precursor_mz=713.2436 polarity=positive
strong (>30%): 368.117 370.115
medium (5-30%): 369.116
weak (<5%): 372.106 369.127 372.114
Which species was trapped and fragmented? [2M+Na]+. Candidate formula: C15H24ClN3O2S. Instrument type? Bruker timsTOF Pro 2. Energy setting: 20 eV. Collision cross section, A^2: 265.5.
